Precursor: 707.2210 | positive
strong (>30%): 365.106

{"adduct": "[2M+Na]+", "formula": "C17H18N4O2S", "precursor_ion": "C34H36N8NaO4S2+", "instrument": "Bruker timsTOF Pro 2", "collision_energy": "20 eV", "ccs": "259.1"}
